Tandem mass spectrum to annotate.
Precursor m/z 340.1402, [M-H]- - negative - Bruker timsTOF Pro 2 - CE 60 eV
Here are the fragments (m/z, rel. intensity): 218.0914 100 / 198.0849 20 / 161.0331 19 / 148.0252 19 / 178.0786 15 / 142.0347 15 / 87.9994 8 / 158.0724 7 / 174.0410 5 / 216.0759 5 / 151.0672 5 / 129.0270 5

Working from [M-H]-: M = 340.1402 + 1.0073 = 341.1475 Da.
Q: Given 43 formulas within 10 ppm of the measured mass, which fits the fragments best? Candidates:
C11H20N9O2P -0.8 ppm, 97%
C15H18F3N5O +3.3 ppm, 100%
C13H23N7S2 +5.4 ppm, 91%
Chosen: C15H18F3N5O. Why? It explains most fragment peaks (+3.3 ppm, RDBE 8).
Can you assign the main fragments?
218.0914 C9H11F3N3-, loss of C6H6N2O
216.0759 C9H9F3N3-, loss of C6H8N2O
198.0849 C9H10F2N3-, loss of C6H7FN2O
178.0786 C9H9FN3-, loss of C6H8F2N2O
161.0331 C6H4F3N2-, loss of C9H13N3O
158.0724 C9H8N3-, loss of C6H9F3N2O
151.0672 C8H8FN2-, loss of C7H9F2N3O
129.0270 C5H3F2N2-, loss of C10H14FN3O
So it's Cn1nccc1CC(=O)N1CCCC(c2ncc(C(F)(F)F)[nH]2)C1, which fits C15H18F3N5O.
The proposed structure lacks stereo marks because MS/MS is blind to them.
